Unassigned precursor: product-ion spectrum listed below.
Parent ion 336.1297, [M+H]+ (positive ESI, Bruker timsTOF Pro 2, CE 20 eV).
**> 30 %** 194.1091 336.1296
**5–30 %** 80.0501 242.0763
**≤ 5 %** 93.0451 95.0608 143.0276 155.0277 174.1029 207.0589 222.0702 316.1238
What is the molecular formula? C15H18FN5OS
Does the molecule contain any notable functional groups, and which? amide; tertiary amine; pyrrolidine; thiazole; pyrimidine
What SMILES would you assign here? CN(CC1CC(F)CN1Cc1cncnc1)C(=O)c1cscn1
Compound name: N-{[(2S,4S)-4-fluoro-1-[(pyrimidin-5-yl)methyl]pyrrolidin-2-yl]methyl}-N-methyl-1,3-thiazole-4-carboxamide
